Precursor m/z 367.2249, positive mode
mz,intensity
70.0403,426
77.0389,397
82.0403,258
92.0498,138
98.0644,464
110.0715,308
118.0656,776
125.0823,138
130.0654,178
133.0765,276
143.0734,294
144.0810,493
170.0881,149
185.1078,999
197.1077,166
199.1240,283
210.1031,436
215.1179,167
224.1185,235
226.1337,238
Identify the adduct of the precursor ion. [M+H]+. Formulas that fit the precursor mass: C20H26N6O (+2.2 ppm), C22H32F2S (-4.5 ppm), C15H32FN4O3P (-5.4 ppm), C19H30N2O5 (+5.9 ppm); 36 CHNOPSFCl formulas within 10 ppm. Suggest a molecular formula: C20H26N6O. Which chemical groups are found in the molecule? tertiary amine; benzene ring; morpholine; pyrazole. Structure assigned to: 3-(3,5-dimethyl-1-phenyl-1H-pyrazol-4-yl)-4-[(1-ethyl-1H-1,2,4-triazol-5-yl)methyl]morpholine. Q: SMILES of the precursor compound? C1CN(Cc2ncnn2CC)C(c2c(C)nn(-c3ccccc3)c2C)CO1. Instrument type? Bruker timsTOF Pro 2. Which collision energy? 60 eV. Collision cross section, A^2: 181.9.
